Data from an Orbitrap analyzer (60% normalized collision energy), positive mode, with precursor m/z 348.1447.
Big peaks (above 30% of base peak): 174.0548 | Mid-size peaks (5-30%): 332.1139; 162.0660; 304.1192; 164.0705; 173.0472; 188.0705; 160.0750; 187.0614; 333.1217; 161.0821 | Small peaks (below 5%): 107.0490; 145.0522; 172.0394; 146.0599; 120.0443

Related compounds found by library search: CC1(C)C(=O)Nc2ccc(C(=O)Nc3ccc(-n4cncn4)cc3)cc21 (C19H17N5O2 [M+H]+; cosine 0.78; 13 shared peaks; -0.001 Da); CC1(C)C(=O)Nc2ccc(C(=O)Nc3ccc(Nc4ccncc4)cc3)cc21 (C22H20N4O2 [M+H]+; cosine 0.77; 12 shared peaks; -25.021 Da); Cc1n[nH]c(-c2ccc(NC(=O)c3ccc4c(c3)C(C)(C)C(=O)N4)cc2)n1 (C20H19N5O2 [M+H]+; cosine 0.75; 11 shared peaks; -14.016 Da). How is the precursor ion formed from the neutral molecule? [M+H]+. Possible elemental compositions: C16H21ClF3N3 (-0.5 ppm), C19H25NOS2 (-1.0 ppm), C18H21NO6 (+1.5 ppm), C19H17N5O2 (-2.3 ppm), C12H22FN7S2 (+3.5 ppm); 31 CHNOPSFCl formulas within 5 ppm. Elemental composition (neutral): C19H17N5O2. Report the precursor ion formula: C19H18N5O2+. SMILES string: CC1(C)C(=O)Nc2ccc(C(=O)Nc3ccc(-n4cnnc4)cc3)cc21. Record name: 3,3-dimethyl-2-oxo-N-[4-(4H-1,2,4-triazol-4-yl)phenyl]-2,3-dihydro-1H-indole-5-carboxamide.
